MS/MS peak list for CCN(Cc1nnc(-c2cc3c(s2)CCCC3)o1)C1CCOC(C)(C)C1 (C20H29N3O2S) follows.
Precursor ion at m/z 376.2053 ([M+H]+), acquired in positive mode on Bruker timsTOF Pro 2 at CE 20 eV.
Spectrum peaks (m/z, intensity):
- S (30-100%): 170.1546 [C10H20NO+]
- M (5-30%): 376.2065 [C20H30N3O2S+] 114.0919 [C6H12NO+] 264.1176 [C13H18N3OS+]
- W (0-5%): 302.1336 [C16H20N3OS+]
